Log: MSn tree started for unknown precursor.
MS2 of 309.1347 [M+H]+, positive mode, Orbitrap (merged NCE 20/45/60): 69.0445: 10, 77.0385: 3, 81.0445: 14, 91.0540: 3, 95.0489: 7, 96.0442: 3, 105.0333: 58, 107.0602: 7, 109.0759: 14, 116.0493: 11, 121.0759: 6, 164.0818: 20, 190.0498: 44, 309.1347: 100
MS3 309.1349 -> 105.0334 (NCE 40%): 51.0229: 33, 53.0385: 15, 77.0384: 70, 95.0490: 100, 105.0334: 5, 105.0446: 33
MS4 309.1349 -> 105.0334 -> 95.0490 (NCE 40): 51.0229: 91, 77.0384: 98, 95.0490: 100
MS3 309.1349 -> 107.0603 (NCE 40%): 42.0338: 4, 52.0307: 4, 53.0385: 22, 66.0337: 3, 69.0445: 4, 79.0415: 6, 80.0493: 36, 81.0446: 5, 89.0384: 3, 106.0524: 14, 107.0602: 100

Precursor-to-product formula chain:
C17H17N4O2+ -(C11H10N2O2)-> C6H7N2+
1. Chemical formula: C17H16N4O2
2. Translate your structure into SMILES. O=C(c1cc(-c2ccccc2)on1)N1CC(Cn2ccnc2)C1
